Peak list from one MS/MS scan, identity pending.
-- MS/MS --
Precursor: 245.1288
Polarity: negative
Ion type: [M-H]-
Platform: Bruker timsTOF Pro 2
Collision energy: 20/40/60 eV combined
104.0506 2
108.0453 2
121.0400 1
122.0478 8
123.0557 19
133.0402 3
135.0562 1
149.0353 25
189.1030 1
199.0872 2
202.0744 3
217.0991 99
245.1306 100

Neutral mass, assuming [M-H]-: 245.1288 + 1.0073 = 246.1361 Da.
9 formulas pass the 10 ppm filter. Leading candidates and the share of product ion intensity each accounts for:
C9H19ClN6 +0.4 ppm, 93%
C14H18N2O2 -3.1 ppm, 100%
C7H18N8S -5.8 ppm, 98%
C12H23O3P -9.8 ppm, 79%
Assigned: C14H18N2O2; ppm error -3.1; rings + double bonds 7.
Assigned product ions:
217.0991 C12H13N2O2-, loss of ethylene (C2H4)
149.0353 C7H5N2O2-, loss of C7H12
133.0402 C7H5N2O-, loss of C7H12O
123.0557 C6H7N2O-, loss of C8H10O
122.0478 C6H6N2O-, loss of C8H11O
Here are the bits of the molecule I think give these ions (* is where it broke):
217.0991 *CC1(C(=O)Nc2ccc(C)nc2O)CCC1
149.0353 *C(=O)Nc1ccc(C)nc1O
133.0402 *C(=O)Nc1ccc(C)nc1*
123.0557 *Nc1ccc(C)nc1O
Candidate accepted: C(C=C)C1(C(=O)Nc2ccc(C)nc2O)CCC1, C14H18N2O2.
